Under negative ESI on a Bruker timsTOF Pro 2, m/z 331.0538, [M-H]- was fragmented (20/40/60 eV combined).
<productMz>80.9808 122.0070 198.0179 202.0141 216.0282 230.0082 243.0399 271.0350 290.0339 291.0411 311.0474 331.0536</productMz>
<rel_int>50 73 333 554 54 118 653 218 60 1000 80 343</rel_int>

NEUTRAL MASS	332.0606
FORMULA	C14H12F4N2OS
SMILES	c1cc(F)ccc1C(NC(=O)Cc1csc(C)n1)C(F)(F)F
